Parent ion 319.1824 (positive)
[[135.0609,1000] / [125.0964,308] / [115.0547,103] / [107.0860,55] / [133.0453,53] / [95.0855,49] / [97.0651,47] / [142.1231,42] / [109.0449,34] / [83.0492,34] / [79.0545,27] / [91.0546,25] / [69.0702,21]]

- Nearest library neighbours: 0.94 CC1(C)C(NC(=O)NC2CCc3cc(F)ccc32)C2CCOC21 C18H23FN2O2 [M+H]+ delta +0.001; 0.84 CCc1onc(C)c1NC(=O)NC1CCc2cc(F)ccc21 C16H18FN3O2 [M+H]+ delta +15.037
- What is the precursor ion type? [M+H]+
- Which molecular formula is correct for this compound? C18H23FN2O2
- Single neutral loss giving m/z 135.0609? C9H16N2O2
- Which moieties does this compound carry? urea; benzene ring; aryl fluoride
- Inferred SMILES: CC1(C)C(NC(=O)NC2CCc3ccc(F)cc32)C2CCOC21
- Instrument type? Bruker timsTOF Pro 2
- Collision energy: 40 eV
- Collision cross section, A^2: 172.7
